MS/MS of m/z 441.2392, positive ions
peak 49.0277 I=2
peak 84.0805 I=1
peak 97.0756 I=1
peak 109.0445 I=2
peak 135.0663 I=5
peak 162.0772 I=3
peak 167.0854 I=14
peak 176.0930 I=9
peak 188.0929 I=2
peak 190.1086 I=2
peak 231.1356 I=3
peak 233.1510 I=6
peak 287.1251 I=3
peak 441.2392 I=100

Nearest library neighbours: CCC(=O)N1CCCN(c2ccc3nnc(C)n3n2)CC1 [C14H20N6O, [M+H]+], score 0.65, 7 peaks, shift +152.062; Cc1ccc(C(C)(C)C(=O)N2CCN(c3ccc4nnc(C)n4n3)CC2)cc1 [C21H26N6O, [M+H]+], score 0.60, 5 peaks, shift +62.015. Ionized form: [M+H]+. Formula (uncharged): C26H28N6O. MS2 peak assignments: 233.1510 C11H17N6+; 176.0930 C8H10N5+; 167.0854 C13H11+; 162.0772 C7H8N5+; 135.0663 C6H7N4+. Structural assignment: Cc1nnc2ccc(N3CCCN(C(=O)CC(c4ccccc4)c4ccccc4)CC3)nn12. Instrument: Orbitrap ID-X. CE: merged NCE 20/60.
